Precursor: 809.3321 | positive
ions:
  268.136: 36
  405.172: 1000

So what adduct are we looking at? [2M+H]+
Molecular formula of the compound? C18H24N6O3S
Which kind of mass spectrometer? Bruker timsTOF Pro 2
CE: 20 eV
Collision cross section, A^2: 286.0
